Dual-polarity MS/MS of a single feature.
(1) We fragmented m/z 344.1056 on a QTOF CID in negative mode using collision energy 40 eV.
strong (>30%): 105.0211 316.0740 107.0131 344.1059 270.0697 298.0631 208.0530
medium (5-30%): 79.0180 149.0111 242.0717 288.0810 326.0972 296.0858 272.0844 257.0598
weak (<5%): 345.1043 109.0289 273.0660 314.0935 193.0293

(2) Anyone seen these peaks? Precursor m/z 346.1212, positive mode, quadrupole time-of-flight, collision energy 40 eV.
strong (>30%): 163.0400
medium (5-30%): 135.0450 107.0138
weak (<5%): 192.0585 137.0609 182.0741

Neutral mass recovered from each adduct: 345.1129 from 344.1056 as [M-H]-; 345.1139 from 346.1212 as [M+H]+.
Formula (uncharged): C19H20ClNO3
Note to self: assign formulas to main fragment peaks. from the [M+H]+ precursor, 192.0585 C11H11ClN+, 163.0400 C9H7O3+, 135.0450 C8H7O2+, 107.0138 C6H3O2+
Tentative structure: C1COc2ccc(C(=O)Nc3c(CC)ccc(Cl)c3CC)cc2O1
